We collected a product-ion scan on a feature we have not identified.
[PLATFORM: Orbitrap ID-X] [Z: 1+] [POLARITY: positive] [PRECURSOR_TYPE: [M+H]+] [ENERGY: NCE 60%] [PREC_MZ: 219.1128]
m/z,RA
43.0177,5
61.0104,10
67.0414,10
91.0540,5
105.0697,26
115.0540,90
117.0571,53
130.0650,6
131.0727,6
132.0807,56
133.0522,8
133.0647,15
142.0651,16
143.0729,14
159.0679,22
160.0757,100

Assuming [M+H]+, what neutral mass results? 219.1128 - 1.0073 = 218.1055 Da.
Note: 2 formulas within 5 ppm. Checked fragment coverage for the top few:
C12H14N2O2 0.0 ppm, 98%
C7H15ClN6 +3.9 ppm, 30%
Peak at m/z 115.0540: consistent with C9H7+ from C12H14N2O2, impossible for C7H15ClN6.
The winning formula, C12H14N2O2, shows a 0.0 ppm deviation and RDBE 7.
Main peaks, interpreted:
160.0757 C10H10NO+, loss of C2H5NO
159.0679 C10H9NO+, loss of C2H6NO
143.0729 C10H9N+, loss of C2H6NO2
142.0651 C10H8N+, loss of C2H7NO2
132.0807 C9H10N+, loss of C3H5NO2
117.0571 C8H7N+, loss of C4H8NO2
115.0540 C9H7+, loss of C3H8N2O2
Interpreted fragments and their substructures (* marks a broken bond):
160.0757 *CCc1c[nH]c2ccc(O)cc12
159.0679 *CCc1c[nH]c2ccc(O)cc12
143.0729 *CCc1c[nH]c2ccc(*)cc12
142.0651 *CCc1c[nH]c2ccc(*)cc12
Compound: N-Acetyl-5-hydroxytryptamine. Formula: C12H14N2O2. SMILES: c1cc2[nH]cc(CCNC(C)=O)c2cc1O.
Predicted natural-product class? Alkaloids / Tryptophan alkaloids / Simple indole alkaloids
Reported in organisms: Homo sapiens
